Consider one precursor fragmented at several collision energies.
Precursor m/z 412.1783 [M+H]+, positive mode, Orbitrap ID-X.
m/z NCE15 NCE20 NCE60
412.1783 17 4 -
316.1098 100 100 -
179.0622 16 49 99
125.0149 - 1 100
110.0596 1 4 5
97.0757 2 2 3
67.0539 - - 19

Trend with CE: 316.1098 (C18H19ClNO2+) dominant early, 125.0149 (C7H6Cl+) dominant late.
Question: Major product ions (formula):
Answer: 316.1098 C18H19ClNO2+; 179.0622 C11H12Cl+; 125.0149 C7H6Cl+; 67.0539 C5H7+
Question: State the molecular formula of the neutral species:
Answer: C23H26ClN3O2
Question: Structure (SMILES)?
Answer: Cc1cc(C)n(C(CNC(=O)C2(c3ccc(Cl)cc3)CCCC2)c2ccco2)n1
